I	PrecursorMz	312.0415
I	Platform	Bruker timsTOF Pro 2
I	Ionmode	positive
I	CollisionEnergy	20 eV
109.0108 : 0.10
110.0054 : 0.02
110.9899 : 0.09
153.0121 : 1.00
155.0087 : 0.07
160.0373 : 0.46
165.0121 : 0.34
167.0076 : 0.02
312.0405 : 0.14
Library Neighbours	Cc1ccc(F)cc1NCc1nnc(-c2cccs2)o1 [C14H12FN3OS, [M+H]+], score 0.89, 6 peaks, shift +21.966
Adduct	[M+H]+
Formula	C13H8F3N3OS
Precursor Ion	C13H9F3N3OS+
Fragments	165.0121 C7H5N2OS+, 160.0373 C7H5F3N+, 153.0121 C6H5N2OS+
Smiles	Fc1cc(F)c(NCc2nnc(-c3cccs3)o2)cc1F
